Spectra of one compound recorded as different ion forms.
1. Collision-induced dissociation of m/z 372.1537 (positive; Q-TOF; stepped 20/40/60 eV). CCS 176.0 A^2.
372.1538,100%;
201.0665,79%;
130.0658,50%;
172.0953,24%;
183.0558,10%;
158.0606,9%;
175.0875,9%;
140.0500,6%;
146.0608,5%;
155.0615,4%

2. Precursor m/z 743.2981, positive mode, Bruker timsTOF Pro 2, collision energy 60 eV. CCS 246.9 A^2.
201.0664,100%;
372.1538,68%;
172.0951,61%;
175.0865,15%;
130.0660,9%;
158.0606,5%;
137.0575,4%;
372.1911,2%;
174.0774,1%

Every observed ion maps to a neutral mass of 371.1464 from 372.1537 as [M+H]+, 371.1454 from 743.2981 as [2M+H]+.
FORMULA	C17H20F3N3O3
FRAGMENTS	from the [M+H]+ precursor, 183.0558 C11H7N2O+, 175.0875 C7H12FN2O2+, 172.0953 C6H13F3NO+, 158.0606 C7H9FNO2+, 130.0658 C6H9FNO+
SMILES	CC(C)C(NC(=O)NCc1cc(=O)[nH]c2ccccc12)C(O)C(F)(F)F
